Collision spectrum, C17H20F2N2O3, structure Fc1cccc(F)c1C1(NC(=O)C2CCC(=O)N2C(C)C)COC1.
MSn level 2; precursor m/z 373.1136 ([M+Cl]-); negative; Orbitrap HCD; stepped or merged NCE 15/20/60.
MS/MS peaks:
(137.040,100)  (149.072,26)  (165.036,58)  (228.988,21)  (269.003,21)  (287.120,50)
(317.132,55)  (327.109,43)  (337.139,45)  (373.115,62)
